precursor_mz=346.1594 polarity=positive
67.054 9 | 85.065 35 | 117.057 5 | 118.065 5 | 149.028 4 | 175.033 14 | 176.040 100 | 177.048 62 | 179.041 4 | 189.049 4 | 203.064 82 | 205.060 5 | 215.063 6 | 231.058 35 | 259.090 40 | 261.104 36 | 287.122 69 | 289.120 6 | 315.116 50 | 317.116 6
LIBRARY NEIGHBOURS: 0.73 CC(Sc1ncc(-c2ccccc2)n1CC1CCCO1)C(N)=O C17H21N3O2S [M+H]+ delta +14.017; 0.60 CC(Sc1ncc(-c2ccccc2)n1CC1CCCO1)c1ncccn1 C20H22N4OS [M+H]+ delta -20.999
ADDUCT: [M+H]+
FORMULA: C18H23N3O2S
FRAGMENTS: 315.116 C17H19N2O2S+; 287.122 C16H19N2OS+; 203.064 C11H11N2S+; 177.048 C9H9N2S+; 176.040 C9H8N2S+
GROUPS: amide; thioether; benzene ring; imidazole
NAME: N-methyl-2-({1-[(oxolan-2-yl)methyl]-5-phenyl-1H-imidazol-2-yl}sulfanyl)propanamide
SMILES: CNC(=O)C(C)Sc1ncc(-c2ccccc2)n1CC1CCCO1
INSTRUMENT: Bruker timsTOF Pro 2
COLLISION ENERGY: 40 eV
CCS: 181.7
